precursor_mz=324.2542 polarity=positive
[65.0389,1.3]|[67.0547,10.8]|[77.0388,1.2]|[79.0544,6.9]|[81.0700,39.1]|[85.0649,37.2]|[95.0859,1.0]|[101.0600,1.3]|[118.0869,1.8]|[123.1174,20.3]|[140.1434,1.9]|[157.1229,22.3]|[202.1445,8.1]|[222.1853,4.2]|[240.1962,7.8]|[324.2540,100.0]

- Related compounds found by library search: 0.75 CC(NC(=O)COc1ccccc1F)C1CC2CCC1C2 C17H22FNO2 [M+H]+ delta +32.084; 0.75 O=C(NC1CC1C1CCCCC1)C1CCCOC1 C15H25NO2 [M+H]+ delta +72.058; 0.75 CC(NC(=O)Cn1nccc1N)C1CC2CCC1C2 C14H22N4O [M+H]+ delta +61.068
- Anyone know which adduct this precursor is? [M+H]+
- Exact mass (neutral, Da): 323.2460
- MolecularFormula: C19H33NO3
- List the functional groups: amide
- Name: N-(1-{bicyclo[2.2.1]heptan-2-yl}ethyl)-3-methyl-2-[(oxolan-2-yl)methoxy]butanamide
- Compound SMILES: CC(C)C(OCC1CCCO1)C(=O)NC(C)C1CC2CCC1C2
- Instrument: Bruker timsTOF Pro 2
- Energy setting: stepped 20/40/60 eV
- Collision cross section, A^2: 183.4
